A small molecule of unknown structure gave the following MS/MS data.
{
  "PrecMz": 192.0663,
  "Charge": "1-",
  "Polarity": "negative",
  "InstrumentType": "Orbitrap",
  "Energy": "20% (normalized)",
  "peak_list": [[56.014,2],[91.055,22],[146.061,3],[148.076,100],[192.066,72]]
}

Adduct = [M-H]-
Neutral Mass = 193.0739
Precursor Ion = C10H10NO3-
Fragments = 148.076 C9H10NO-; 91.055 C7H7-
Neutral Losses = CO2 (carbon dioxide) to 148.076
Formula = C10H11NO3
Rdbe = 6
Class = Organic acids and derivatives > Carboxylic acids and derivatives
Groups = carboxylic acid; amide; benzene ring
Name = 4-Methylhippuric acid
Smiles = Cc1ccc(C(=O)NCC(=O)O)cc1
